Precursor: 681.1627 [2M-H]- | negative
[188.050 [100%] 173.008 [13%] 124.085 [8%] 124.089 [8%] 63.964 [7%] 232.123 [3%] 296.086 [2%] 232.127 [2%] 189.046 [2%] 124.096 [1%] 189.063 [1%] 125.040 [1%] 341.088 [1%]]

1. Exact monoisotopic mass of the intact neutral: 341.0846
2. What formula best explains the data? C14H16FN3O4S
3. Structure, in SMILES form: c1(S(=O)(=O)Nc2cnn(CCC)c2)cc(C(=O)O)cc(F)c1C
4. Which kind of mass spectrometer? Bruker timsTOF Pro 2
5. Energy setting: 60 eV
6. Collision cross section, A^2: 240.1
